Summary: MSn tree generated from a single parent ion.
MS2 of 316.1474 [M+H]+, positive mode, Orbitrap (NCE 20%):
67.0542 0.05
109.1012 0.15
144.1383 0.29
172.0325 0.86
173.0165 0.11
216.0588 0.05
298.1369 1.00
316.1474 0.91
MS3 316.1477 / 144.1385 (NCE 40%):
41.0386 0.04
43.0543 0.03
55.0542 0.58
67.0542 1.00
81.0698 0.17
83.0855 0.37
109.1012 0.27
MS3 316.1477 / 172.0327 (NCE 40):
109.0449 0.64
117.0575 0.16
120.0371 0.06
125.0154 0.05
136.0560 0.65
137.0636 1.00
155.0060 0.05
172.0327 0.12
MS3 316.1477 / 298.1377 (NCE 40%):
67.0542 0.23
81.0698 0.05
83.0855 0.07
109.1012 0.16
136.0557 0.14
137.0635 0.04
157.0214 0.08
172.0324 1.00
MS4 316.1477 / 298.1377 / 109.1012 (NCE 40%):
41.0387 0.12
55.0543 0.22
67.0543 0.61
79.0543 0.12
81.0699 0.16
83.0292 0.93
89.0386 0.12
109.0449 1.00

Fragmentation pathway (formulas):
C16H24ClFNO2+, minus C8H6ClFO gives C8H18NO+
C16H24ClFNO2+, minus C8H16O2 gives C8H8ClFN+
C16H24ClFNO2+, minus H2O gives C16H22ClFNO+, minus C8H9ClFNO gives C8H13+
Proposed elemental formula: C16H23ClFNO2
Structure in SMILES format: OCC(NCC(O)c1ccc(F)cc1Cl)C1CCCCC1
